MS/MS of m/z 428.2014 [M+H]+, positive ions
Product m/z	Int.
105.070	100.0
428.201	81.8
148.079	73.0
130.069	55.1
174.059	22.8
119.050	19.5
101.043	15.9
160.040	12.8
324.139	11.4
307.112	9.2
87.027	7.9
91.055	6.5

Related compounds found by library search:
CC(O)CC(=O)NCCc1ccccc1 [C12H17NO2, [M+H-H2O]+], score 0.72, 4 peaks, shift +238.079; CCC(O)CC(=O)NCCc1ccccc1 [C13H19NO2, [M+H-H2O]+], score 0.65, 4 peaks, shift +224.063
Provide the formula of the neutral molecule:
C23H29N3O3S
Substructure-indicative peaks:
91.055 = benzyl/tropylium
What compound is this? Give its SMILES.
Cc1ccc(CNC(=O)c2cccc(CNC(=O)N3CCS(=O)CC(C)C3)c2)cc1
Proposed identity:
6-methyl-N-[(3-{[(4-methylphenyl)methyl]carbamoyl}phenyl)methyl]-1-oxo-1lambda4,4-thiazepane-4-carboxamide
Instrument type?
Bruker timsTOF Pro 2
Collision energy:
20/40/60 eV combined
CCS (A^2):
208.4
